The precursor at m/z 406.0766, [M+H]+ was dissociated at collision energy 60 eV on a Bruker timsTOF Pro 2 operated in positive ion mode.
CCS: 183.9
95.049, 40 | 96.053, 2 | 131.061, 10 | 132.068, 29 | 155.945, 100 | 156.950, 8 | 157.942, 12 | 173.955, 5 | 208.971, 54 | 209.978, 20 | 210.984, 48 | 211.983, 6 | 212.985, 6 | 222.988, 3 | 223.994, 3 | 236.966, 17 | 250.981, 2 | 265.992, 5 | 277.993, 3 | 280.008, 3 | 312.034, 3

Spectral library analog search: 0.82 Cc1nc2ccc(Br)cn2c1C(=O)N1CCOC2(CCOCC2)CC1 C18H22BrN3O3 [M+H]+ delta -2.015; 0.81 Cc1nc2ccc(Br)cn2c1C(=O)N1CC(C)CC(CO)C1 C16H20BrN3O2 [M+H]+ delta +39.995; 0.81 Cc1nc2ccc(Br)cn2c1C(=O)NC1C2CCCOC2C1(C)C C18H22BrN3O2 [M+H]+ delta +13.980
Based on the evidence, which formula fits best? C18H20BrN3O3
Give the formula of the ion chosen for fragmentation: C18H21BrN3O3+
Can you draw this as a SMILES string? COCCN(Cc1ccc(C)o1)C(=O)c1c(C)nc2ccc(Br)cn12
